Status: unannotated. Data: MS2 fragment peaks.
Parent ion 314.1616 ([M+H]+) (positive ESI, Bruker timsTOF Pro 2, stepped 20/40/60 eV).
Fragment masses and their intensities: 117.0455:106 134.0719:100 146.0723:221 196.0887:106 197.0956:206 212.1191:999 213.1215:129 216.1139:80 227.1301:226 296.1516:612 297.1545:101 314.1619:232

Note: [M+H]+ assumed; M = 314.1616 - 1.0073 = 313.1543 Da.
26 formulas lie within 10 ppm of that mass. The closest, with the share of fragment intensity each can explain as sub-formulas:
C16H19N5O2 +1.4 ppm, 97%
C13H20FN5O3 -2.2 ppm, 44%
C14H24N3O3P -3.8 ppm, 52%
C11H19F4N5O +5.6 ppm, 47%
C15H23NO6 +5.7 ppm, 44%
C16H19N5O2 (+1.4 ppm, RDBE 10) gives the best fit to the product ions.
Fragment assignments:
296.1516 C16H18N5O+, loss of water (H2O)
227.1301 C13H15N4+, loss of C3H5NO2
212.1191 C13H14N3+, loss of C3H6N2O2
196.0887 C12H10N3+, loss of C4H10N2O2
146.0723 C8H8N3+, loss of C8H12N2O2
134.0719 C7H8N3+, loss of C9H12N2O2
117.0455 C7H5N2+, loss of C9H15N3O2
We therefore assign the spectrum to Cc1ccc(C#N)c(N2CCCC(O)(Cc3nc(C)no3)C2)n1, a compound of formula C16H19N5O2.
